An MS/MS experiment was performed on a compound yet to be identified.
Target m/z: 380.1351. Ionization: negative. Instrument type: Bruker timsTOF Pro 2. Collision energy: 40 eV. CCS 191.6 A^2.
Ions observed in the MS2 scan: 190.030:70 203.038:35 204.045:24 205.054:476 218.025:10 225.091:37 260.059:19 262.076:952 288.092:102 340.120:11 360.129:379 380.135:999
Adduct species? [M-H]-. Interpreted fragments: 360.129 C19H20ClFN3O-, 288.092 C15H15ClN3O-, 262.076 C13H13ClN3O-, 225.091 C13H11N3O-, 205.054 C11H10ClN2-, 203.038 C11H8ClN2-. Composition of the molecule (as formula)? C19H22ClF2N3O. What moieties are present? amide; benzene ring; imidazole; aryl chloride. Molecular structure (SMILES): CCc1[nH]c(-c2ccc(Cl)cc2)nc1C(=O)N(C)C1CCC(F)(F)CC1. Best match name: 2-(4-chlorophenyl)-N-(4,4-difluorocyclohexyl)-5-ethyl-N-methyl-1H-imidazole-4-carboxamide.
